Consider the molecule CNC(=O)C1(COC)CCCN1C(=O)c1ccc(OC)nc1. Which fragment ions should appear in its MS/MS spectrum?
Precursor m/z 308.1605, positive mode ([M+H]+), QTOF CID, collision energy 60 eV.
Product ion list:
(78.0337 30)  (80.0499 28)  (82.0648 25)  (93.0211 41)  (95.0128 86)  (108.0444 92)  (109.0523 98)  (136.0402 100)
CCS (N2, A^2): 173.7
